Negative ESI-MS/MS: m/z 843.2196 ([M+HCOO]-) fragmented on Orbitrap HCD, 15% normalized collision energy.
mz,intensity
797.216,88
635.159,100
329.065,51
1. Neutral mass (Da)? 798.2219
2. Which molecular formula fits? C35H42O21
3. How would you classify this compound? Flavonoids / Flavonoid glycosides
4. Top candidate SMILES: CC(=O)OCC1OC(Oc2c(-c3ccc(O)cc3)oc3cc(OC4OC(CO)C(O)C(O)C4O)cc(O)c3c2=O)C(OC2OC(C)C(O)C(O)C2O)C(O)C1O
